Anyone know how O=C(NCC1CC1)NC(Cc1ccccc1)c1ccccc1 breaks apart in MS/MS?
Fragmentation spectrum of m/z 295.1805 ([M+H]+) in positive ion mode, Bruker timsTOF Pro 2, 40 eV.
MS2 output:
tall (30-100%):
103.055 [C8H7+], 165.070, 166.078, 181.102 [C14H13+]
medium (5-30%):
77.039 [C6H5+], 153.070, 179.086 [C14H11+]
short (0-5%):
72.081 [C4H10N+], 115.055, 141.070, 178.078 [C14H10+]
Ion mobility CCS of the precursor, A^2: 170.9
